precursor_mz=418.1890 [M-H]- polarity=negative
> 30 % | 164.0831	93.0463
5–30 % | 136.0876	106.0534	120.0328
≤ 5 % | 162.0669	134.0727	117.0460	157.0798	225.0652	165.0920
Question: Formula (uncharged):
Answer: C23H25N5O3
Question: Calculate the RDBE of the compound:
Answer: 14
Question: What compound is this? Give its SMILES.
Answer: CN(C)C(=O)c1ccnc(NC(=O)C2CCOC2c2ccnn2Cc2ccccc2)c1
Question: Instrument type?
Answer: Bruker timsTOF Pro 2
Question: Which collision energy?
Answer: 60 eV
Question: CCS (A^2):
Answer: 205.2
